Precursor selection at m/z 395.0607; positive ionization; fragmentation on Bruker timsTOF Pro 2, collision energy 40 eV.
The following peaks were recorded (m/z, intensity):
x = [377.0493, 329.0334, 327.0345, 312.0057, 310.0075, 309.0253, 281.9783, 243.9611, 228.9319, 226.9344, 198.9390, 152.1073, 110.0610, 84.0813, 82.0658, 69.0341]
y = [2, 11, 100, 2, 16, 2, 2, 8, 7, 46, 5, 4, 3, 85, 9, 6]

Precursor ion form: [M+H]+. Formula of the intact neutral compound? C17H19BrN2O4. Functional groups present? carboxylic acid, amide, benzene ring, piperidine, aryl bromide. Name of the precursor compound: 3-bromo-5-[(1-cyclopropanecarbonylpiperidin-4-yl)carbamoyl]benzoic acid. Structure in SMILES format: O=C(O)c1cc(Br)cc(C(=O)NC2CCN(C(=O)C3CC3)CC2)c1.
